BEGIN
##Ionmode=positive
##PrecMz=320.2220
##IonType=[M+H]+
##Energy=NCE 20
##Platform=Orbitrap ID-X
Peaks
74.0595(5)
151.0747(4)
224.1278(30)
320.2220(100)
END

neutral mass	319.2147
formula	C19H29NO3
groups	ketone, alcohol, secondary amine, benzene ring
smiles	CCC(=O)c1ccc(OCC(O)CNC2CCCCCC2)cc1
